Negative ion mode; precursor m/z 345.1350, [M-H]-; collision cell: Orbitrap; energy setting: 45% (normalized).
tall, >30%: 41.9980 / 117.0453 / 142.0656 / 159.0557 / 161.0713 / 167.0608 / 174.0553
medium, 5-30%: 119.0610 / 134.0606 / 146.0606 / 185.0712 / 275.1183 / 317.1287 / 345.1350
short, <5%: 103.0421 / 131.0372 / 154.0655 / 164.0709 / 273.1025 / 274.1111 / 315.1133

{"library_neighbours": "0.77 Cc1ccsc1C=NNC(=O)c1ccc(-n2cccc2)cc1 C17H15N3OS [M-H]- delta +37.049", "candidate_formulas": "C20H18N4O2 (-2.0 ppm), C17H24F2O3S (+2.5 ppm), C13H18N10S (-4.0 ppm), C15H21F3N4S (-4.7 ppm), C13H24F2O8 (-4.8 ppm); 38 CHNOPSFCl formulas within 5 ppm", "formula": "C20H18N4O2", "precursor_ion": "C20H17N4O2-", "fragments": "185.0712 C11H9N2O-, 167.0608 C11H7N2-, 161.0713 C9H9N2O-, 159.0557 C9H7N2O-, 142.0656 C10H8N-, 134.0606 C8H8NO-, 117.0453 C7H5N2-, 41.9980 CNO-", "diagnostic_ions": "41.9980 = cyanate", "smiles": "CC(=O)Nc1ccc(C=NNC(=O)c2cc3ccccc3nc2C)cc1"}
